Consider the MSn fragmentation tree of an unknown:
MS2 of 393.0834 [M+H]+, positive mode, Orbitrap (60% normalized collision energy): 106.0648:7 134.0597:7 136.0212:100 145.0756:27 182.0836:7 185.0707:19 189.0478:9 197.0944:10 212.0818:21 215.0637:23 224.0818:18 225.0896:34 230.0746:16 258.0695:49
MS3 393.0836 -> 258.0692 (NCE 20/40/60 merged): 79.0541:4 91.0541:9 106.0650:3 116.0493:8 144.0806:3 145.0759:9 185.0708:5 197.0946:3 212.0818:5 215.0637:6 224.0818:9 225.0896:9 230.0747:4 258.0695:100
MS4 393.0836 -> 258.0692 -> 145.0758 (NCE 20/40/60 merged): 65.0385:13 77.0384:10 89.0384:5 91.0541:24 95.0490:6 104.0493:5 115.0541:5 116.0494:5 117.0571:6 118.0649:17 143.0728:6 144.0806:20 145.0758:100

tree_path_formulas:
C20H17N4OS2+ -(C7H5NS)-> C13H12N3OS+
{"formula": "C20H16N4OS2", "smiles": "N(C(=O)c1nc2ccccc2s1)c1c2c(nn1-c1ccccc1C)CSC2"}
